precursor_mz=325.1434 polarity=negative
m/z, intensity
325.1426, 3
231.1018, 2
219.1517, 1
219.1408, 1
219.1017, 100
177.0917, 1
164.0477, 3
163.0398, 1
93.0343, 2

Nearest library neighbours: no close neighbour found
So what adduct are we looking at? [M-H]-
Neutral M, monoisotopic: 326.1518
Elemental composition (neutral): C20H22O4
Annotated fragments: 219.1017 C13H15O3-
Chemotaxonomic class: Linear 1,3-diarylpropanoids / Chalcones and dihydrochalcones
What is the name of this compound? 1-[2,4-dihydroxy-3-(3-methylbut-2-en-1-yl)phenyl]-3-(4-hydroxyphenyl)propan-1-one
In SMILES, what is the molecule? CC(C)=CCc1c(O)ccc(C(=O)CCc2ccc(O)cc2)c1O
Instrument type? Orbitrap ID-X
Collision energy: NCE 30%
